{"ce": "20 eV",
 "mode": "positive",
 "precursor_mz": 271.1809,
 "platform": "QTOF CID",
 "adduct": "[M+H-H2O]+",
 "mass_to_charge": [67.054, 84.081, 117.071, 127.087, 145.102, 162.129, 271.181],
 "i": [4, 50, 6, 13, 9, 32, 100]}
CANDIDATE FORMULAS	C17H24N2O2 (+1.4 ppm), C16H29ClO2 (-4.9 ppm), C15H23F3N2 (+9.9 ppm); 10 CHNOPSFCl formulas within 10 ppm
FORMULA	C17H24N2O2
FRAGMENTS	162.129 C11H16N+, 145.102 C11H13+, 127.087 C6H11N2O+, 117.071 C9H9+, 84.081 C5H10N+, 67.054 C5H7+
SMILES	Cc1ccccc1C1(CNC(=O)NCC2(O)CCC2)CC1
NAME	1-[(1-hydroxycyclobutyl)methyl]-3-{[1-(2-methylphenyl)cyclopropyl]methyl}urea
